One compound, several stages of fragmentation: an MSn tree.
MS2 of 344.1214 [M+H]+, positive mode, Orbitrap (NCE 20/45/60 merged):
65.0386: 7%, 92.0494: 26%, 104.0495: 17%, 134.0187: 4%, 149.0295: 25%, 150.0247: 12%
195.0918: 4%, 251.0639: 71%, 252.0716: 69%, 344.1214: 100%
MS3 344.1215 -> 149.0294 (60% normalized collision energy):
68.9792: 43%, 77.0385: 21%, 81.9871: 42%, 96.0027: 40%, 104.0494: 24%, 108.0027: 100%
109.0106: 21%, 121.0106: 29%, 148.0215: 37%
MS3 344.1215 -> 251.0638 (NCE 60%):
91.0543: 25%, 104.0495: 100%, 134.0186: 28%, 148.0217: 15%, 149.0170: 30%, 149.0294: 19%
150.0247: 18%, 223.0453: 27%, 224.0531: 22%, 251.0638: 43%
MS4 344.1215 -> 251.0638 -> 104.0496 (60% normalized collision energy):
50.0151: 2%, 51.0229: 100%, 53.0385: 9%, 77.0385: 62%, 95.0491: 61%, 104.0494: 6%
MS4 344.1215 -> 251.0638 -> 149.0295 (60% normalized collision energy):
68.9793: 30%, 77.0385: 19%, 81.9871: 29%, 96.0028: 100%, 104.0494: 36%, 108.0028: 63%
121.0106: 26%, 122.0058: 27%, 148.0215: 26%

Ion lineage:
C21H18N3S+ -(C6H7N)-> C15H11N2S+
Question: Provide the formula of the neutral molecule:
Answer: C21H17N3S
Question: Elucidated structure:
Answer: c1ccc(N=c2scc(-c3ccccc3)n2Cc2cccnc2)cc1
